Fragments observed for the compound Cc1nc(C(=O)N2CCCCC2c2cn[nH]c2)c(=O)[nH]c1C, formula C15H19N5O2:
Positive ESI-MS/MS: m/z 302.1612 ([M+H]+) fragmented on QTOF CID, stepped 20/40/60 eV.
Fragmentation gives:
HIGH (> 30 %): [123.0558 [C6H7N2O+] 135.0921 [C8H11N2+] 151.0506 [C7H7N2O2+] 152.1187 [C8H14N3+] 302.1618 [C15H20N5O2+]]
MID (5–30 %): [81.0454 [C4H5N2+] 107.0609 [C6H7N2+] 168.0773 [C7H10N3O2+]]
